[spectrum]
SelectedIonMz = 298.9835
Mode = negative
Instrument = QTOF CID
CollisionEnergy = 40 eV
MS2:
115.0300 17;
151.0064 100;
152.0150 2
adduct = [M-H]-
precursor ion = C10H8ClN4OS2-
formula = C10H9ClN4OS2
rdbe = 8
smiles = NC(=O)CSc1nnc(Nc2ccccc2Cl)s1
